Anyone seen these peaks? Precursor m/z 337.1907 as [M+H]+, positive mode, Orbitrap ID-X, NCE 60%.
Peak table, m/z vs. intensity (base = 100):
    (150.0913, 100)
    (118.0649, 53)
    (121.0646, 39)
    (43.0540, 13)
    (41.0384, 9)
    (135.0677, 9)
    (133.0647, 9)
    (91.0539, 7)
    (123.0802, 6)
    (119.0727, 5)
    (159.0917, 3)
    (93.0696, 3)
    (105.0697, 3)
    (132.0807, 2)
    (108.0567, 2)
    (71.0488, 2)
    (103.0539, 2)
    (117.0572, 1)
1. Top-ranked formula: C21H24N2O2
2. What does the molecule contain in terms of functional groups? amide, methoxy, benzene ring, indole
3. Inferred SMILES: COc1ccc(C(CNC(=O)C(C)C)c2c[nH]c3ccccc23)cc1
4. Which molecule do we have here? N-[2-(1H-indol-3-yl)-2-(4-methoxyphenyl)ethyl]-2-methylpropanamide
